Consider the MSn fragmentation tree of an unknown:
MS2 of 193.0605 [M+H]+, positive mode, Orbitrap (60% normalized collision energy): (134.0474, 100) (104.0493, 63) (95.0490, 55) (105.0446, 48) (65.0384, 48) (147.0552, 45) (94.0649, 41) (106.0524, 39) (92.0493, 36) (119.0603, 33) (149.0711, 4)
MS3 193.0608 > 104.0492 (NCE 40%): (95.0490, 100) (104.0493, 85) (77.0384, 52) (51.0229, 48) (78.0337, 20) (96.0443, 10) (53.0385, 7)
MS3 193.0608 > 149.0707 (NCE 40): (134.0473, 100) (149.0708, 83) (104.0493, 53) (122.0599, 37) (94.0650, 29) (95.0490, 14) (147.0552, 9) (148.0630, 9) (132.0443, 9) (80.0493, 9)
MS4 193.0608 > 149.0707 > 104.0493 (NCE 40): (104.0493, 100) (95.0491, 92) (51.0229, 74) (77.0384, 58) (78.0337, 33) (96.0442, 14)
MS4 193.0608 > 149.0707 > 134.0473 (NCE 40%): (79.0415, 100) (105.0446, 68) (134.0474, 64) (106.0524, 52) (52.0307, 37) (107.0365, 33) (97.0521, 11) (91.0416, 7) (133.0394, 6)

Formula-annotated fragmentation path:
C9H9N2O3+ -(CO2)-> C8H9N2O+ -(CH3NO)-> C7H6N+
C9H9N2O3+ -(CO2)-> C8H9N2O+ -(CH3)-> C7H6N2O+
1. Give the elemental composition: C9H8N2O3
2. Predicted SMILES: c12c(O)cc(C(=O)O)cc1cnn2C
